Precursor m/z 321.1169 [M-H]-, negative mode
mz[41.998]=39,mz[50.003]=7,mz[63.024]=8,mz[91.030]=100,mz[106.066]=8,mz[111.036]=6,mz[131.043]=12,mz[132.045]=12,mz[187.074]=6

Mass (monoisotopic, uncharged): 322.1241. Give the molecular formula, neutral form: C15H16F2N4O2. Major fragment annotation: 132.045 C8H6NO-; 91.030 C5H3N2-; 41.998 CNO-. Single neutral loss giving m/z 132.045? C7H9F2N3O. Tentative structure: CNC(=O)c1ccc(C)c(NC(=O)c2cn(C)nc2C(F)F)c1. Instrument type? Orbitrap ID-X. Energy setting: 60% (normalized).
